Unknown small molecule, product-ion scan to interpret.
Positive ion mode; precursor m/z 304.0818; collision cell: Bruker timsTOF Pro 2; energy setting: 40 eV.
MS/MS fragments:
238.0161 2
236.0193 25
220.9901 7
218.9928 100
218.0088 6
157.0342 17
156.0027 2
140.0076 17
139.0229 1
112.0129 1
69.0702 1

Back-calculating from [M+H]+, 304.0818 - 1.0073 yields a neutral mass of 303.0745 Da.
Mass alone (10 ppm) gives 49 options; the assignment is C13H15F2NO3S, error +1.5 ppm, RDBE 6.
Working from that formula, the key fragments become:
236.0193 C8H8F2NO3S+, loss of C5H8
218.9928 C8H5F2O3S+, loss of C5H11N
218.0088 C8H6F2NO2S+, loss of C5H10O
140.0076 C7H2F2O+, loss of C6H14NO2S
Cleaved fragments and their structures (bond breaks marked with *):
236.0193 *NC(=O)c1c(F)ccc(S(C)(=O)=O)c1F
218.9928 *C(=O)c1c(F)ccc(S(C)(=O)=O)c1F
140.0076 *C(=O)c1c(F)ccc(*)c1F
The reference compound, CS(=O)(=O)c1ccc(F)c(C(=O)NC2CCCC2)c1F, has the formula C13H15F2NO3S.
